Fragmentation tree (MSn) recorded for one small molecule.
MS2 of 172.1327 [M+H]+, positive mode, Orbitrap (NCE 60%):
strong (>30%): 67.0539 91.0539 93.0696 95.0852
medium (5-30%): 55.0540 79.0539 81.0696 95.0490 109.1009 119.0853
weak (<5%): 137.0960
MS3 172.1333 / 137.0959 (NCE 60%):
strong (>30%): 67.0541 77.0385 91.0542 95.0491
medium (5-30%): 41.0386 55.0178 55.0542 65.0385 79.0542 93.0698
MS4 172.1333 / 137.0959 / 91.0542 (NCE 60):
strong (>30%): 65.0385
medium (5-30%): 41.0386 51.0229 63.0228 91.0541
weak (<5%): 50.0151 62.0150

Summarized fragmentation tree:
C9H18NO2+, minus H5NO gives C9H13O+, minus C2H6O gives C7H7+
- Which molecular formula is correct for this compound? C9H17NO2
- What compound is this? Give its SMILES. NC1CCCCC1CCC(=O)O
- So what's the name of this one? 3-(2-aminocyclohexyl)propanoic acid
